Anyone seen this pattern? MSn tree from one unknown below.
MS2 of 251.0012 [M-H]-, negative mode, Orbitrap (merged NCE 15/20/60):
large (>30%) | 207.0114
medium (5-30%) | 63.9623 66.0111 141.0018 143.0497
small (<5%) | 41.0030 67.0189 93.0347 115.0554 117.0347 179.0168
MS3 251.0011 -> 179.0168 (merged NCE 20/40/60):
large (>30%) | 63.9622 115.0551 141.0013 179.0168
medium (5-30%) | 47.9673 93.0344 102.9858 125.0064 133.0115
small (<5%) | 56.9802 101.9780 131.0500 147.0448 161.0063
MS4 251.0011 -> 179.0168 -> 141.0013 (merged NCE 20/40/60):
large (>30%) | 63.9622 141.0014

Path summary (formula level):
C11H7O5S- -(C2O3)-> C9H7O2S- -(C3H2)-> C6H5O2S-
FORMULA: C11H8O5S
SMILES: O=C(O)c1ccoc1S(=O)(=O)c1ccccc1
NAME: 2-(benzenesulfonyl)furan-3-carboxylic acid
